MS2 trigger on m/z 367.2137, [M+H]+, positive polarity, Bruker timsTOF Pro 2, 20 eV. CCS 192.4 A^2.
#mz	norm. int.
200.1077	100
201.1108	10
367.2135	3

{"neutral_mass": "366.2056", "candidate_formulas": "C21H26N4O2 (+2.3 ppm), C11H24F2N10O2 (+3.4 ppm), C21H34OS2 (+3.6 ppm), C14H31N4O5P (+8.8 ppm), C17H22N10 (+9.6 ppm); 40 CHNOPSFCl formulas within 10 ppm", "formula": "C21H26N4O2", "name": "4-[2-(5-methyl-1,2,4-oxadiazol-3-yl)piperidine-1-carbonyl]-1-(2-methylpropyl)-1H-indole", "smiles": "Cc1nc(C2CCCCN2C(=O)c2cccc3c2ccn3CC(C)C)no1"}
